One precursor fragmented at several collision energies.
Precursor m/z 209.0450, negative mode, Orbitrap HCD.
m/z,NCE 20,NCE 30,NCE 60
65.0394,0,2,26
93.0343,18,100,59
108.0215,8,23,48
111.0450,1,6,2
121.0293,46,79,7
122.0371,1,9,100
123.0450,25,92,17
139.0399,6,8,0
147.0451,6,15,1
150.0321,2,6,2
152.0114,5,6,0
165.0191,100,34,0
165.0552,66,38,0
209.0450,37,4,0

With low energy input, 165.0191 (C8H5O4-) is the prominent product ion; with high energy input, 122.0371 (C7H6O2-) is.
{"adduct": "[M-H]-", "formula": "C10H10O5", "class": "Benzoic acids and derivatives", "smiles": "CC1OC(=O)c2c(O)ccc(O)c2C1O"}
